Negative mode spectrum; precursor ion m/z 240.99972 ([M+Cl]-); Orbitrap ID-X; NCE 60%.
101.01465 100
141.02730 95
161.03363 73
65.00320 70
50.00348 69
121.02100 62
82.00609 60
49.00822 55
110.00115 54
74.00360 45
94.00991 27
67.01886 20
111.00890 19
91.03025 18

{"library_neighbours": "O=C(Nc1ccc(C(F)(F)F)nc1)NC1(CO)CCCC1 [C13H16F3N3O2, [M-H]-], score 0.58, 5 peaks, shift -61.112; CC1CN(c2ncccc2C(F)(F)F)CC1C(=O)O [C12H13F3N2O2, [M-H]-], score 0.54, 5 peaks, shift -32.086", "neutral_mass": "206.0303", "formula": "C7H5F3N2O2", "precursor_ion": "C7H5ClF3N2O2-", "smiles": "Nc1ccc(C(F)(F)F)nc1C(=O)O"}
